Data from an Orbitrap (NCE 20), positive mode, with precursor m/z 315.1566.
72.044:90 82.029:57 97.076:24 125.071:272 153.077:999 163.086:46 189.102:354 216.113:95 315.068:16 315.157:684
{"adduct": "[M+H]+", "formula": "C15H18N6O2", "precursor_ion": "C15H19N6O2+", "fragments": "216.113 C12H14N3O+; 189.102 C11H13N2O+; 153.077 C6H9N4O+", "rdbe": "10", "smiles": "Cc1nn(CCNC(=O)c2cn(C)nn2)c(C)c1-c1ccco1"}
